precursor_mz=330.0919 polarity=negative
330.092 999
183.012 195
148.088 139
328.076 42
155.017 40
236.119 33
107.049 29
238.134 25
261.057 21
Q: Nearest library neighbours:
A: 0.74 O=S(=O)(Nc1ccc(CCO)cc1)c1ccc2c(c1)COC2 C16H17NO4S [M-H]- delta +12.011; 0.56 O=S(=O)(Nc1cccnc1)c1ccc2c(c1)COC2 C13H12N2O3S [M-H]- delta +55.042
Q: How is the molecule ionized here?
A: [M-H]-
Q: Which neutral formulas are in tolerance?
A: C16H17N3O3S (+0.3 ppm), C14H19FNO5P (+2.1 ppm), C16H15ClFN5 (-2.5 ppm), C13H15F2N3O5 (+3.6 ppm); 34 CHNOPSFCl formulas within 5 ppm
Q: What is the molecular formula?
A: C16H17N3O3S
Q: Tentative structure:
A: O=S(=O)(Nc1cnc(CC2CC2)nc1)c1ccc2c(c1)COC2
Q: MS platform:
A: Orbitrap ID-X
Q: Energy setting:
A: NCE 20/45/60 merged
